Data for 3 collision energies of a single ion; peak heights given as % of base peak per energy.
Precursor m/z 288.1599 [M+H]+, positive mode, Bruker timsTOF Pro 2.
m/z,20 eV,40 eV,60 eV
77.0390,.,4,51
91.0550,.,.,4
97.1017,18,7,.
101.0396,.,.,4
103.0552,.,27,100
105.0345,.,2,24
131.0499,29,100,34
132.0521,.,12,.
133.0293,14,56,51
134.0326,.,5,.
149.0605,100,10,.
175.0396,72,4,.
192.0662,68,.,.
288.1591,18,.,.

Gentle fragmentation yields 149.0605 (C9H9O2+) as the main ion, while stronger fragmentation makes 103.0552 (C8H7+) the main ion.
Interpreted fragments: 192.0662 C10H10NO3+; 175.0396 C10H7O3+; 149.0605 C9H9O2+; 133.0293 C8H5O2+; 131.0499 C9H7O+; 105.0345 C7H5O+; 103.0552 C8H7+; 97.1017 C7H13+
State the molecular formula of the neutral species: C17H21NO3
Assigned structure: O=C(CC1OC(=O)c2ccccc21)NC1CCCCCC1
